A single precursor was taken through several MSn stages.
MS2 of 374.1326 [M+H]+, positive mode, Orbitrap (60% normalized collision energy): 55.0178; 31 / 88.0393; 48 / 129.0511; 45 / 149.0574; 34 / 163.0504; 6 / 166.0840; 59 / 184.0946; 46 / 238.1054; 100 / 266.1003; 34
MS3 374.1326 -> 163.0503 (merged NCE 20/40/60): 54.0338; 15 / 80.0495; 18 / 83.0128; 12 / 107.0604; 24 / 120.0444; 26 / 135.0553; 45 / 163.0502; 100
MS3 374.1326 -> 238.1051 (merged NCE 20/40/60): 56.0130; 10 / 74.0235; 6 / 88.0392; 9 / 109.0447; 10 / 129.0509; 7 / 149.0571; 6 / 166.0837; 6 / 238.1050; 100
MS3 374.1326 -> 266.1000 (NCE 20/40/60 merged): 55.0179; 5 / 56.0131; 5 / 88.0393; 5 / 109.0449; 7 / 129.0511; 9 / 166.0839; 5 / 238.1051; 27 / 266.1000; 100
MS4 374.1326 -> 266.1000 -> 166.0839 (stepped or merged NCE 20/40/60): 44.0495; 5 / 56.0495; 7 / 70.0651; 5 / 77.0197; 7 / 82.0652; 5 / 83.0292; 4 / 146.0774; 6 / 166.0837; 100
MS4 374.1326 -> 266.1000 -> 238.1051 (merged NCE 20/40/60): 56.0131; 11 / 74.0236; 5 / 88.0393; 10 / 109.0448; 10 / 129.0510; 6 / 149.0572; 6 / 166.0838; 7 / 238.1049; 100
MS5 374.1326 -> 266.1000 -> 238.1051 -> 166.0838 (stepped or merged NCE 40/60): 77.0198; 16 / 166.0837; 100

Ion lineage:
C16H19F3N3O4+ -(C8H12F3NO2)-> C8H7N2O2+
C16H19F3N3O4+ -(C6H4N2O2)-> C10H15F3NO2+
- Empirical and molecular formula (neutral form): C16H18F3N3O4
- Predicted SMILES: O=C(CCc1nc(-c2ccoc2)no1)N1CCCC(O)(C(F)(F)F)CC1
